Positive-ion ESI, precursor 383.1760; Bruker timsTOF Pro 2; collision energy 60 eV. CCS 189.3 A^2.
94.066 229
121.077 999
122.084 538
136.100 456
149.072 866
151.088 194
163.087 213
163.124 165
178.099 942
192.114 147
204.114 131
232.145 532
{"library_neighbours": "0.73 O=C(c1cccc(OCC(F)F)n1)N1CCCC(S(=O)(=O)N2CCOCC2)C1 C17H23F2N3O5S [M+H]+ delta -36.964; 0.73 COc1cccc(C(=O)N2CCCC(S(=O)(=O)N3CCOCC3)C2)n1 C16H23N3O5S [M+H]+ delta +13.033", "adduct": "[M+H]+", "candidate_formulas": "C17H26N4O4S (+3.3 ppm), C16H29F2N2O2PS (+8.3 ppm), C9H25F3N8O3S (-9.2 ppm), C11H23FN8O6 (-9.8 ppm); 90 CHNOPSFCl formulas within 10 ppm", "formula": "C17H26N4O4S", "fragments": "178.099 C9H12N3O+, 149.072 C8H9N2O+, 121.077 C7H9N2+", "groups": "amide, sulfonamide, pyridine, piperidine, morpholine", "name": "N,N-dimethyl-5-[3-(morpholine-4-sulfonyl)piperidine-1-carbonyl]pyridin-2-amine", "smiles": "CN(C)c1ccc(C(=O)N2CCCC(S(=O)(=O)N3CCOCC3)C2)cn1"}
